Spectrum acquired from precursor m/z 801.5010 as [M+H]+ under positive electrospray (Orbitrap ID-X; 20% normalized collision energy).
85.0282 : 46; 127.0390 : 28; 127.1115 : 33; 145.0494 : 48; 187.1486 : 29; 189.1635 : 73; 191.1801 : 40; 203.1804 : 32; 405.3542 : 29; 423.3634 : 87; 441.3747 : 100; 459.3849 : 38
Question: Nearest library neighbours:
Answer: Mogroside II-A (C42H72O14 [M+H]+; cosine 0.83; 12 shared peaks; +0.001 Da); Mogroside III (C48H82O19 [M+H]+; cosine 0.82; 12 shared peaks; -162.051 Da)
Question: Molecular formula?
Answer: C42H72O14
Question: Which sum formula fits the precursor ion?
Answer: C42H73O14+
Question: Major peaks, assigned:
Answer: 459.3849 C30H51O3+; 441.3747 C30H49O2+; 423.3634 C30H47O+; 191.1801 C14H23+; 189.1635 C14H21+; 145.0494 C6H9O4+; 127.1115 C8H15O+; 85.0282 C4H5O2+
Question: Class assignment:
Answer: Lipids and lipid-like molecules > Steroids and steroid derivatives > Steroidal glycosides
Question: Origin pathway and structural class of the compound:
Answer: Terpenoids; Triterpenoids; Cucurbitane triterpenoids
Question: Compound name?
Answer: Mogroside IIe
Question: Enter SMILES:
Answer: C1CC2(C)C3CC=C4C(CCC(OC5OC(CO)C(O)C(O)C5O)C4(C)C)C3(C)C(O)CC2(C)C1C(C)CCC(OC1OC(CO)C(O)C(O)C1O)C(C)(C)O
Question: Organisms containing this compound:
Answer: Siraitia grosvenorii
